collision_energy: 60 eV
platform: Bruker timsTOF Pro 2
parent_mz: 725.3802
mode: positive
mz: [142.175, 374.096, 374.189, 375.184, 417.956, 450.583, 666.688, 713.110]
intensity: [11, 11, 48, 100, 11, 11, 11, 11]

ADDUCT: [2M+Na]+
FORMULA: C21H25N3O2
